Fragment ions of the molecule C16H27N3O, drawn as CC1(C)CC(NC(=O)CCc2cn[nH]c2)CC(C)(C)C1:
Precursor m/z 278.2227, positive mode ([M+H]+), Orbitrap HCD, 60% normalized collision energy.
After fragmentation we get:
abundant (30-100%) | 55.054; 81.044
less abundant (5-30%) | 41.038; 57.070; 69.070; 83.085; 95.060; 106.065; 123.055
low abundance (0-5%) | 54.034; 55.018; 97.101; 140.081
